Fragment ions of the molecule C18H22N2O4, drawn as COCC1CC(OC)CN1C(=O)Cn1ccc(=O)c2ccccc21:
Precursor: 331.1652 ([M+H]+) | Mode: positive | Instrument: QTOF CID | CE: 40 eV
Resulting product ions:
[71.0502,6][C4H7O+] [80.0506,18][C5H6N+] [82.0661,16][C5H8N+] [94.0662,33][C6H8N+] [96.0818,38][C6H10N+] [97.0657,6][C6H9O+] [112.0765,9][C6H10NO+] [114.0921,20][C6H12NO+] [125.0840,5][C7H11NO+] [126.0925,91][C7H12NO+]
[128.1079,24][C7H14NO+] [130.0659,9][C9H8N+] [144.1030,5][C7H14NO2+] [154.0871,5][C8H12NO2+] [158.0610,100][C10H8NO+] [158.1186,56][C8H16NO2+] [160.0762,8][C10H10NO+] [186.0559,31][C11H8NO2+] [299.1390,5][C17H19N2O3+] [331.1656,84][C18H23N2O4+]
